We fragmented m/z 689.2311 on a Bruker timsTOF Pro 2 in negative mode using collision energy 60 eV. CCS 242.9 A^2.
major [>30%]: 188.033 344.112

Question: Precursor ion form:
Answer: [2M-H]-
Question: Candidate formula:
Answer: C16H18F3NO4
Question: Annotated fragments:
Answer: 344.112 C16H17F3NO4-; 188.033 C8H5F3NO-
Question: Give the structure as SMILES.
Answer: O=C(NCC(C(=O)O)C1CCOCC1)c1ccccc1C(F)(F)F
